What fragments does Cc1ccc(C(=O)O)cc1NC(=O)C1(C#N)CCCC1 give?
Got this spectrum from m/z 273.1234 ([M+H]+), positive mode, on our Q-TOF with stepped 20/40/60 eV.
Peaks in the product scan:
67.0548 | 3%; 77.0384 | 7%; 79.0540 | 4%; 94.0671 | 2%; 104.0507 | 2%; 105.0574 | 2%; 106.0653 | 3%; 107.0495 | 4%; 134.0600 | 2%; 160.0385 | 7%; 184.1137 | 3%; 200.1089 | 13%; 213.0667 | 7%; 255.1135 | 100%
Collision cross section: 166.8
